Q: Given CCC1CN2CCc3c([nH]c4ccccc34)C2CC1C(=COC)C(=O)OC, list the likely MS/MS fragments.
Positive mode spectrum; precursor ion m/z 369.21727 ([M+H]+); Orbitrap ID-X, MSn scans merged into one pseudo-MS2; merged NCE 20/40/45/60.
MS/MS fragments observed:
{(369.21679 0.96) (238.14380 0.29) (226.14389 0.21) (170.09637 0.33) (154.06497 0.17) (144.08060 1.00) (143.07282 0.21) (129.05458 0.17) (117.06972 0.28) (115.05412 0.71) (110.09627 0.23) (91.05410 0.19) (89.03847 0.19) (80.04936 0.16) (75.04391 0.31) (56.04939 0.26)}
